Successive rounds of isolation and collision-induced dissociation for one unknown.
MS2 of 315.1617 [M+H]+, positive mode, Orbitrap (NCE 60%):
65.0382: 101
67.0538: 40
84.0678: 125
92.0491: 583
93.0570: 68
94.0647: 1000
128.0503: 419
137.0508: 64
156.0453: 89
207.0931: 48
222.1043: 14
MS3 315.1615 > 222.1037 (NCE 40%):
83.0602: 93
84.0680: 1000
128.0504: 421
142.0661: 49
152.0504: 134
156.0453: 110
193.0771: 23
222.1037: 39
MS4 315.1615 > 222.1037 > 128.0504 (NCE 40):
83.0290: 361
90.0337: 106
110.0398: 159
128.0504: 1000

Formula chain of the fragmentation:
C17H20FN4O+ -(C6H7N)-> C11H13FN3O+
{"formula": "C17H19FN4O", "smiles": "Cc1nc(C(=O)N2CCN(Cc3cccnc3)CC2)ccc1F"}
